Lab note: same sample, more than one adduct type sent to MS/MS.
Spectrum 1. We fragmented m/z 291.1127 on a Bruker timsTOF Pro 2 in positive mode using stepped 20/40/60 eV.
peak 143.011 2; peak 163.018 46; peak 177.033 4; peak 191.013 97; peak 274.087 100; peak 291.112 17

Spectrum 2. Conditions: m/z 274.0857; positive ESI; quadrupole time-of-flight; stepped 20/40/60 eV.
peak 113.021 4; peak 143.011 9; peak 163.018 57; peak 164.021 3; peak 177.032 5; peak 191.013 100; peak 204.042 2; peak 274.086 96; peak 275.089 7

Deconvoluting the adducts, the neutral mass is 290.1054 from 291.1127 as [M+H]+; 290.1050 from 274.0857 as [M+H-NH3]+.
Formula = C13H14F4N2O
Fragments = from the [M+H]+ precursor, 274.087 C13H12F4NO+, 191.013 C8H3F4O+
Smiles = NCC1CCCN1C(=O)c1cccc(C(F)(F)F)c1F
